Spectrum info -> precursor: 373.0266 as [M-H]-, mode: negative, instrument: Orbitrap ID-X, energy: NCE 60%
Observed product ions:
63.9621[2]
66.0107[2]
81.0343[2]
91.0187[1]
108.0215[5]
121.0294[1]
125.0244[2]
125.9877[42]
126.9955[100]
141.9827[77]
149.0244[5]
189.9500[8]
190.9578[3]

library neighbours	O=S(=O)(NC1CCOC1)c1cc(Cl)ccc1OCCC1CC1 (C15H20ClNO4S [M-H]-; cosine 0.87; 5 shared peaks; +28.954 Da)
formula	C14H15ClN2O6S
precursor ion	C14H14ClN2O6S-
smiles	CCc1onc(C)c1NS(=O)(=O)c1ccc(OCC(=O)O)c(Cl)c1
